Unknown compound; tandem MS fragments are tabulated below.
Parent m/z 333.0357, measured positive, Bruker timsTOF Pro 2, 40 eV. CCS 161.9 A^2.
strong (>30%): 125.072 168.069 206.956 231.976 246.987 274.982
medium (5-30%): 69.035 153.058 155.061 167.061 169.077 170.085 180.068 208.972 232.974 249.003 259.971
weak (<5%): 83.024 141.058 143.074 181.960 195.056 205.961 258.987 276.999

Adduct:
[M+H]+
Calculate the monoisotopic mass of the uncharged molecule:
332.0273
Formula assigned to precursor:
C14H14BrN4O+
What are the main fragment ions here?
274.982 C12H8BrN2O+; 231.976 C11H7BrN+; 168.069 C11H8N2+
Formula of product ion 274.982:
C12H8BrN2O+
Which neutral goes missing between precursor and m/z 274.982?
C2H6N2
Which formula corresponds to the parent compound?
C14H13BrN4O
Degrees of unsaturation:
10
Groups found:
aniline nitrogen; nitrile; benzene ring; pyrrolidine; aryl bromide
Any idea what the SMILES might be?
Cc1noc(C2CCN(c3cccc(Br)c3C#N)C2)n1
